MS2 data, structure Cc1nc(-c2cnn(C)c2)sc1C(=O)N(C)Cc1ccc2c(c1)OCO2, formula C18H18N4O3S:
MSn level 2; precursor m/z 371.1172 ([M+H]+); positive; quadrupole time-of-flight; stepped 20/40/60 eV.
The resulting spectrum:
+ (up to 5%): m/z 77.0391 [C6H5+] / 105.0339 [C7H5O+] / 237.0804 [C10H13N4OS+]
++ (5 to 30%): m/z 108.0561 / 178.0437 [C8H8N3S+] / 179.0513 / 206.0387 [C9H8N3OS+] / 235.0653 [C10H11N4OS+]
+++ (over 30%): m/z 125.0172 [C5H5N2S+] / 135.0444 [C8H7O2+] / 371.1188 [C18H19N4O3S+]
CCS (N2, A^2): 189.3
